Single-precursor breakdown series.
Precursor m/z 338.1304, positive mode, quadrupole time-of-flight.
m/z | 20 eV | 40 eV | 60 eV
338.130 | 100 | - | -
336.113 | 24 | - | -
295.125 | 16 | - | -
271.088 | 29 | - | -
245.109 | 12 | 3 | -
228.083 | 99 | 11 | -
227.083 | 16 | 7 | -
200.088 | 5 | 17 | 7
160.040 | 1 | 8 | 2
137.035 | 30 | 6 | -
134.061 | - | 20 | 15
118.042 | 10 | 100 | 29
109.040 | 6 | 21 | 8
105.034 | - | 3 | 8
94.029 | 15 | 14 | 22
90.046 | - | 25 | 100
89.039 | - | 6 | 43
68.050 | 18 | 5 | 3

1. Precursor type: [M+H]+
2. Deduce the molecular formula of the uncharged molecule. C19H16FN3O2
3. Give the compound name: N-({4-[(4-fluorophenyl)carbamoyl]phenyl}methyl)-1H-pyrrole-2-carboxamide
4. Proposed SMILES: O=C(Nc1ccc(F)cc1)c1ccc(CNC(=O)c2ccc[nH]2)cc1
